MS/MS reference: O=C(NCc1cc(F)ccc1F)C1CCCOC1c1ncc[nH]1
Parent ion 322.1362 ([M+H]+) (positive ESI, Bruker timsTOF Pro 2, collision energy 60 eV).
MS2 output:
strong (>30%): 81.0459 107.0611 108.0686 119.0612 127.0361 133.0770
medium (5-30%): 82.0531 83.0136 92.0503 95.0250 95.0615 101.0208 105.0455 106.0534 111.0448 121.0767 132.0690 133.0405 135.0925 153.1032
CCS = 172.6
